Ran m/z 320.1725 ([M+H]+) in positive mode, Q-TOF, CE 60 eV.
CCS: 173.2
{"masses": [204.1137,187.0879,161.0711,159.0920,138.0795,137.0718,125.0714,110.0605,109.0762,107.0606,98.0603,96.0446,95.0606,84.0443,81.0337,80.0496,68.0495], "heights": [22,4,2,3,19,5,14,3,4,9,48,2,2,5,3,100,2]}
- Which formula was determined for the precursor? C15H22N5O3+
- What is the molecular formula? C15H21N5O3
- Which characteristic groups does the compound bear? phenol; methoxy; tertiary amine; pyrrolidine; pyrimidine
- Enter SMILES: CCc1cc(O)nc(CN2CC(OC)CC2c2nc(C)no2)n1
- Compound: 6-ethyl-2-{[(2R,4S)-4-methoxy-2-(3-methyl-1,2,4-oxadiazol-5-yl)pyrrolidin-1-yl]methyl}pyrimidin-4-ol
